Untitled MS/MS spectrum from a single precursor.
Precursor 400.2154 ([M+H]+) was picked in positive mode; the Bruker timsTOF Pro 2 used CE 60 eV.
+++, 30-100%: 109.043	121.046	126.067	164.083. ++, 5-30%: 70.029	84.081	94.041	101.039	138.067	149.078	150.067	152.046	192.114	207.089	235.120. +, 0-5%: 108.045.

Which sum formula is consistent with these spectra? C21H26FN5O2
Substance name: N-{[1-(4-fluorophenyl)cyclopropyl]methyl}-4-[(4-methoxypyrimidin-2-yl)amino]piperidine-1-carboxamide
What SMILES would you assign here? COc1ccnc(NC2CCN(C(=O)NCC3(c4ccc(F)cc4)CC3)CC2)n1
